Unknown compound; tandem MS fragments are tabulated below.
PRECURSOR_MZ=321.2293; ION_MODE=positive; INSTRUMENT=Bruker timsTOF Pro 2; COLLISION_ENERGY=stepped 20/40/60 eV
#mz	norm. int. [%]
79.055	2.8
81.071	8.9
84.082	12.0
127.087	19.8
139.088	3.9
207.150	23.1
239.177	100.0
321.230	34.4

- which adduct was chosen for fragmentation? [M+H]+
- Computed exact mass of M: 320.2212
- Elemental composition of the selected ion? C17H29N4O2+
- Top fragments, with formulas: 239.177 C13H23N2O2+, 207.150 C12H19N2O+, 139.088 C7H11N2O+, 127.087 C6H11N2O+, 84.082 C5H10N+, 81.071 C6H9+
- Peak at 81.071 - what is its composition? C6H9+
- what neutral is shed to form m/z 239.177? C4H6N2
- Top-ranked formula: C17H28N4O2
- What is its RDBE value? 6
- Functional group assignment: methoxy, urea, pyrrolidine, imidazole
- What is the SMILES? COC1CCCCC1NC(=O)N1CCCC1Cn1ccnc1C
